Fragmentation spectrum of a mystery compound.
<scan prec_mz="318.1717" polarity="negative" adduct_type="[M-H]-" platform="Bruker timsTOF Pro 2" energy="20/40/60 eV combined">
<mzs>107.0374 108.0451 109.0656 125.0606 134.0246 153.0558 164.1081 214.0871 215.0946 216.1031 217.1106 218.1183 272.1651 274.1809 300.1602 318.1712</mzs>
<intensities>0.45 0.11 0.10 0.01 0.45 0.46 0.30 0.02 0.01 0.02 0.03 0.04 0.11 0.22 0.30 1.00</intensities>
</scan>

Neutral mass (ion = [M-H]-): 318.1717 + 1.0073 = 319.1790 Da.
Even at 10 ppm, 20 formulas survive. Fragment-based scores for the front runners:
C18H25NO4 +1.9 ppm, 100%
C13H26ClN5O2 +4.6 ppm, 59%
C11H22FN7O3 +6.8 ppm, 59%
The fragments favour C18H25NO4 (+1.9 ppm; RDBE 7).
Proposed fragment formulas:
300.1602 C18H22NO3-, loss of water (H2O)
164.1081 C10H14NO-, loss of C8H10O3
153.0558 C8H9O3-, loss of C10H15NO
134.0246 C7H4NO2-, loss of C11H20O2
107.0374 C6H5NO-, loss of C12H19O3
Observed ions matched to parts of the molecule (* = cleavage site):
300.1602 *C(=O)C1CCCCC1C(=O)Nc1cccc(OC(C)CC)c1
164.1081 *Nc1cccc(OC(C)CC)c1
153.0558 *C(=O)C1CCCCC1C(=O)O
134.0246 *Oc1cccc(NC(*)=O)c1
Best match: CCC(C)Oc1cccc(NC(=O)C2CCCCC2C(=O)O)c1 [C18H25NO4]
